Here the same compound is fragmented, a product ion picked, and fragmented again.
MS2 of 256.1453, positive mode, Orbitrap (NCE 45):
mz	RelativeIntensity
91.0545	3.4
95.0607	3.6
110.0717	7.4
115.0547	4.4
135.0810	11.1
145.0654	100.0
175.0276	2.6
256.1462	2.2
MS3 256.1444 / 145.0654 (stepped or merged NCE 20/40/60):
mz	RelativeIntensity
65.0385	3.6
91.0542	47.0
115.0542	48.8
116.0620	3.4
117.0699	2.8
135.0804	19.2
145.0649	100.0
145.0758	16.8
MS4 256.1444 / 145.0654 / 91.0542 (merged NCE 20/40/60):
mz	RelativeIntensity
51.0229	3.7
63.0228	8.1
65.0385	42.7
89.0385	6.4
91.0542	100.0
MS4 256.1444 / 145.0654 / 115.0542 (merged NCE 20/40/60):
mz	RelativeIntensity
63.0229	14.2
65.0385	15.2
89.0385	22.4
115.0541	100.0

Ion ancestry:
C15H18N3O+, minus C5H9N3 gives C10H9O+, minus C3H2O gives C7H7+
C15H18N3O+, minus C5H9N3 gives C10H9O+, minus CH2O gives C9H7+
Question: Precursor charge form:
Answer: [M+H]+
Question: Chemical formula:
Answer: C15H17N3O
Question: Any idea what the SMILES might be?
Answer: Cc1n[nH]c(C)c1NC(=O)c1ccc2c(c1)CCC2
